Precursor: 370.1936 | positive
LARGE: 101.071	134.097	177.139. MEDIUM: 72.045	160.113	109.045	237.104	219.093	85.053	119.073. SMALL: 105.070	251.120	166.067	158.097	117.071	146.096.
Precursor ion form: [M+H]+. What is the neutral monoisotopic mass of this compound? 369.1853. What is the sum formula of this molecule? C21H24FN3O2. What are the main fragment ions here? 237.104 C12H14FN2O2+; 219.093 C12H12FN2O+; 177.139 C11H17N2+; 134.097 C9H12N+; 109.045 C7H6F+; 101.071 C4H9N2O+; 85.053 C4H7NO+; 72.045 C3H6NO+. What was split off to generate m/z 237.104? C9H11N. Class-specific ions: 109.045 = fluorobenzyl. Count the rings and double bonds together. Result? 11. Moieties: amide, tertiary amine, benzene ring, piperazine, aryl fluoride. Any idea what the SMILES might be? CN1CCN(C(=O)CNC(=O)Cc2cccc(F)c2)C(c2ccccc2)C1. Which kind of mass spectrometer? Bruker timsTOF Pro 2. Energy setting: 40 eV. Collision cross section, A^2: 187.2.
